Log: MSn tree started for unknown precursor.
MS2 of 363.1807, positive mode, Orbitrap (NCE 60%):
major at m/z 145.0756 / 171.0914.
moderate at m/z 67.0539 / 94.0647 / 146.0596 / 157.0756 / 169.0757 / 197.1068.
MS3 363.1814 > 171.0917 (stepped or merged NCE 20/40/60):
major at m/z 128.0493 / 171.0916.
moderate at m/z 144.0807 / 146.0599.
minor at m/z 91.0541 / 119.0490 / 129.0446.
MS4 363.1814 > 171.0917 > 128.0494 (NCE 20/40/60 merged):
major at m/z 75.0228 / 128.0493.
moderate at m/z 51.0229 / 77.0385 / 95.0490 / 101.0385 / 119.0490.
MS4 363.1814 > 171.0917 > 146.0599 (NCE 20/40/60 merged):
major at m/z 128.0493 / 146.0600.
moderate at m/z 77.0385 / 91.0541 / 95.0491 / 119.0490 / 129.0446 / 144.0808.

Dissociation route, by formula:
C21H23N4O2+ -(C10H12N2O2)-> C11H11N2+ -(C2H5N)-> C9H6N+
ADDUCT: [M+H]+
FORMULA: C21H22N4O2
SMILES: O=C(c1onc2c1CCCC2)N1CCN(c2ccc3ccccc3n2)CC1
